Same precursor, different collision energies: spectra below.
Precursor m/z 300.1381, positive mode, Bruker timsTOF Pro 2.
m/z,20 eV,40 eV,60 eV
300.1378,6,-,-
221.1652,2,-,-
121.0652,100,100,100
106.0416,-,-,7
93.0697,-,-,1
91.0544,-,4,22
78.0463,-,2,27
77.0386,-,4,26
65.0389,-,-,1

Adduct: [M+H]+
Formula: C13H21N3O3S
Smiles: COc1ccc(CN2CCCN(S(N)(=O)=O)CC2)cc1
